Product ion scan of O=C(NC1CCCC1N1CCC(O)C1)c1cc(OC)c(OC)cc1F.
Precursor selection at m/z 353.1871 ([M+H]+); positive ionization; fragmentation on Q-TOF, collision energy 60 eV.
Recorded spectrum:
[200.072, 30]
[183.046, 1000]
[157.066, 134]
[155.051, 158]
[153.035, 20]
[142.043, 257]
[140.027, 265]
[139.019, 98]
[127.055, 66]
[127.019, 60]
[126.048, 66]
[125.040, 29]
[123.024, 23]
[112.032, 132]
[97.045, 79]
[95.030, 53]
[84.037, 47]
[79.054, 35]
[77.039, 92]
[67.054, 40]
Ion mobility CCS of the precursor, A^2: 185.9
